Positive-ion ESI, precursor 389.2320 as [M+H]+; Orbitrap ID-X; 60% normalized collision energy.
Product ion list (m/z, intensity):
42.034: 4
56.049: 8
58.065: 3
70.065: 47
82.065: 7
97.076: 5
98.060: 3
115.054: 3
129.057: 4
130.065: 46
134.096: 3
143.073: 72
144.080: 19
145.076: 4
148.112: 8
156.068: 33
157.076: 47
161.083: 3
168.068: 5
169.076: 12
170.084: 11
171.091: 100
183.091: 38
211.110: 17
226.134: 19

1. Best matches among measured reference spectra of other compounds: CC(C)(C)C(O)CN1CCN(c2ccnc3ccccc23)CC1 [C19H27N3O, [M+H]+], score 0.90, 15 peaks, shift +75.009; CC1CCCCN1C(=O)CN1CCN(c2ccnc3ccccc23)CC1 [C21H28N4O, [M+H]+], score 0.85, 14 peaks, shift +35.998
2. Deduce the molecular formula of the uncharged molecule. C24H28N4O
3. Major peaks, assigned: 183.091 C12H11N2+, 171.091 C11H11N2+, 157.076 C10H9N2+, 156.068 C10H8N2+, 144.080 C10H10N+, 143.073 C10H9N+, 130.065 C9H8N+, 70.065 C4H8N+
4. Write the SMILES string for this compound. Cc1cc(C)c(NC(=O)CN2CCN(c3ccnc4ccccc34)CC2)c(C)c1
